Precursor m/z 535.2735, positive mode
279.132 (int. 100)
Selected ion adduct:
[2M+Na]+
exact_mass_neutral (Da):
256.1423
From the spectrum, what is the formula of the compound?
C12H20N2O4
Can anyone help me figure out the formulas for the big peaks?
279.132 C12H20N2NaO4+
Instrument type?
Bruker timsTOF Pro 2
CE:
stepped 20/40/60 eV
Collision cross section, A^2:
223.9
